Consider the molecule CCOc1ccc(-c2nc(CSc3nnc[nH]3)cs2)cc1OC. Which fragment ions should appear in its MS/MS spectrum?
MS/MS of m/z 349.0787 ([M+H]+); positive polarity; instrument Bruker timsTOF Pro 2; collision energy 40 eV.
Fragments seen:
mz,intensity,formula
70.9954,32,
150.0556,29,
178.0866,65,
188.0174,11,C10H6NOS+
205.0192,10,
220.0430,42,C11H10NO2S+
248.0742,100,C13H14NO2S+
250.0737,7,
